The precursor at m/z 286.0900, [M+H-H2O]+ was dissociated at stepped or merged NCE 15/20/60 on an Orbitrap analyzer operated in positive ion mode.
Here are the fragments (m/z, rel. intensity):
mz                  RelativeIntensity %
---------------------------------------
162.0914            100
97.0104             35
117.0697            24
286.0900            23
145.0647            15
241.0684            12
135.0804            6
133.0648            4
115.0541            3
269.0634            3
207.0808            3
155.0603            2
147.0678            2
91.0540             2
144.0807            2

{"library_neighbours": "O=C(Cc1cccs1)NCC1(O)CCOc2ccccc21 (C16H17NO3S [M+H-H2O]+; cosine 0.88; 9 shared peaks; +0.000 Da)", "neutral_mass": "303.0929", "candidate_formulas": "C14H11F2N5O (+0.4 ppm), C16H17NO3S (+1.2 ppm), C11H18ClN5OS (+4.1 ppm); 21 CHNOPSFCl formulas within 5 ppm", "formula": "C16H17NO3S", "fragments": "241.0684 C15H13OS+, 162.0914 C10H12NO+, 145.0647 C10H9O+, 135.0804 C9H11O+, 133.0648 C9H9O+, 117.0697 C9H9+, 115.0541 C9H7+, 97.0104 C5H5S+", "neutral_losses": "CH3NO (formamide (or NH3 + CO)) to 241.0684", "rdbe": "9", "smiles": "O=C(Cc1ccsc1)NCC(O)c1ccc2c(c1)CCO2"}
